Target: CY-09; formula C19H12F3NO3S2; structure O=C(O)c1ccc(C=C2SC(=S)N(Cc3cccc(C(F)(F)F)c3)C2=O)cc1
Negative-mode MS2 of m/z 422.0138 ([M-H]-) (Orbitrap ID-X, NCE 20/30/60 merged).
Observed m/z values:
strong (>30%): 57.975 [CNS-] 163.976 [C8H4S2-] 218.981 378.022 [C18H11F3NOS2-]
medium (5-30%): 179.017 [C9H7O2S-] 302.079 [C17H11F3NO-] 422.012 [C19H11F3NO3S2-]
